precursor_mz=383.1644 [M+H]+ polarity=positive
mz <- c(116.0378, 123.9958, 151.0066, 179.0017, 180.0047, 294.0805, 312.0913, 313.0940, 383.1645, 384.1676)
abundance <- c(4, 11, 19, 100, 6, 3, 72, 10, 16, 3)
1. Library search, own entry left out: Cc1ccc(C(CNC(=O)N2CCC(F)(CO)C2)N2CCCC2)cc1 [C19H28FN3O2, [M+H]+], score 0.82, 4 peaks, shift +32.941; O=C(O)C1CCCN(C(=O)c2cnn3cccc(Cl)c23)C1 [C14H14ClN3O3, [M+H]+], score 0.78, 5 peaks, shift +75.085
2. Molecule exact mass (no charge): 382.1560
3. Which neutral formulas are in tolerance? C24H24F2S (+1.2 ppm), C21H23ClN4O (+2.8 ppm), C10H23ClN10O4 (-5.5 ppm), C20H27ClO5 (+6.3 ppm); 101 CHNOPSFCl formulas within 10 ppm
4. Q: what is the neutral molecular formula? C21H23ClN4O
5. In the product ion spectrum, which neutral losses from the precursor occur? C4H9N (pyrrolidine) to 312.0913
6. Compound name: 5-chloro-N-[2-(4-methylphenyl)-2-(pyrrolidin-1-yl)ethyl]pyrazolo[1,5-a]pyridine-2-carboxamide
7. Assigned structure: Cc1ccc(C(CNC(=O)c2cc3cc(Cl)ccn3n2)N2CCCC2)cc1
8. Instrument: Bruker timsTOF Pro 2
9. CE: 20/40/60 eV combined
10. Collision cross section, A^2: 197.4
